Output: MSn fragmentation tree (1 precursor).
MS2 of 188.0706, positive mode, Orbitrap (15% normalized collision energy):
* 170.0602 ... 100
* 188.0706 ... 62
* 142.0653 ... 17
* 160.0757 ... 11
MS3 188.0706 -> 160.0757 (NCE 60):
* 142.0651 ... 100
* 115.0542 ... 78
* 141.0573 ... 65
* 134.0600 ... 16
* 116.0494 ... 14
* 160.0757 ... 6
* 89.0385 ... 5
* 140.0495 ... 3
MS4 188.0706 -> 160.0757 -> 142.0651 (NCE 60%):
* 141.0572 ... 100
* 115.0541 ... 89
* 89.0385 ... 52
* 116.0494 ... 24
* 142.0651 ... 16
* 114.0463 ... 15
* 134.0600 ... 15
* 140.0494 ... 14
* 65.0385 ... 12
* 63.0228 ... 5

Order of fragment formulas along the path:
C11H10NO2+ -(CO)-> C10H10NO+ -(H2O)-> C10H8N+
1. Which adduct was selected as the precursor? [M+H]+
2. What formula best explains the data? C11H9NO2
3. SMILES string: O=C(O)Cc1cccc2cccnc12
4. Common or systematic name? Quinolin-8-yl-acetic acid
